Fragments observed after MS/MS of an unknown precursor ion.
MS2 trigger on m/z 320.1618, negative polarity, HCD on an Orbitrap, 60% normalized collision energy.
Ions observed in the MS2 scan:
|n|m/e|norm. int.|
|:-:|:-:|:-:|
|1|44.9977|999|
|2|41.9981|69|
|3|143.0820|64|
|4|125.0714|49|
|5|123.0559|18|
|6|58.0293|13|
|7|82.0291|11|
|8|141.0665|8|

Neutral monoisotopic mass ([M+HCOO]-): 320.1618 - 44.9982 = 275.1636 Da
Elemental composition C15H21N3O2 (+0.8 ppm, RDBE 7), picked from 4 formulas within 5 ppm.
Fragment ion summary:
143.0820 C6H11N2O2-, loss of C10H11NO2
125.0714 C6H9N2O-, loss of C10H13NO3
41.9981 CNO-, loss of C15H22N2O3; cyanate
Substructures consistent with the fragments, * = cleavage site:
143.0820 *NC(=O)CC1CNCC1O
125.0714 *NC(=O)CC1CNCC1*
Pretty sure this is C1(CC(=O)NCc2cncc3c2CCC3)CNCC1O - formula checks out as C15H21N3O2.
